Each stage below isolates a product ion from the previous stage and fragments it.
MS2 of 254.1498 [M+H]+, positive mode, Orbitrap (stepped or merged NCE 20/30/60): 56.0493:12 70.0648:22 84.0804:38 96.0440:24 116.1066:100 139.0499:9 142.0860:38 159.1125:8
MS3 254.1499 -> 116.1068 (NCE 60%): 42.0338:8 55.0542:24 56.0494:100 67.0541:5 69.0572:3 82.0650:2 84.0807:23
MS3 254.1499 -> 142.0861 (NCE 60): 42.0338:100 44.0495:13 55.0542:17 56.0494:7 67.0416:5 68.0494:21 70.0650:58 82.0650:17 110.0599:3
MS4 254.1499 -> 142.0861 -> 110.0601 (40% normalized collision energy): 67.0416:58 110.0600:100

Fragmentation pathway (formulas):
C12H20N3O3+ -(C6H6N2O2)-> C6H14NO+
C12H20N3O3+ -(C5H8N2O)-> C7H12NO2+ -(CH4O)-> C6H8NO+
Provide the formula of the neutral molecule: C12H19N3O3. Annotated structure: N1(C(=O)NCc2ncoc2C)CCCC(OC)C1.
